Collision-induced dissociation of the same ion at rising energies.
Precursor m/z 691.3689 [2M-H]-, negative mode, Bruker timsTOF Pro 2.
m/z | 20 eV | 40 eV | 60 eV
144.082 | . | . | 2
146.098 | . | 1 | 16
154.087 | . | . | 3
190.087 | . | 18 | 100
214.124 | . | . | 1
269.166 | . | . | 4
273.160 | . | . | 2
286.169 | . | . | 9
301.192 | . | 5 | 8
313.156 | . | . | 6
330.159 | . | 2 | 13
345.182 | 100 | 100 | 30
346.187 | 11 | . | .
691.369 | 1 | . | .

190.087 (C11H12NO2-) becomes the base peak at high energy, while 345.182 (C19H25N2O4-) holds that role at low energy.
1. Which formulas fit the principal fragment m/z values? 345.182 C19H25N2O4-, 190.087 C11H12NO2-, 146.098 C10H12N-
2. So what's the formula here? C19H26N2O4
3. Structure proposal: CON1CCC(CC(=O)N2CCC(CC(=O)O)c3ccccc32)CC1
